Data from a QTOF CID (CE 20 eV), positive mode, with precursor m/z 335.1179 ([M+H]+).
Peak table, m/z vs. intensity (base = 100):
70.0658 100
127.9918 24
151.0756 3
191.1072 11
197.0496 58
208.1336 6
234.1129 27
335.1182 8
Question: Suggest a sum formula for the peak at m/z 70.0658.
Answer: C4H8N+
Question: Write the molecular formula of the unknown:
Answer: C15H18N4O3S
Question: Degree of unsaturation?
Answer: 9
Question: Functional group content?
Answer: methoxy; urea; benzene ring; pyrrolidine
Question: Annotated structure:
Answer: COc1ccc(C2CCCN2C(=O)Nc2cnns2)c(OC)c1
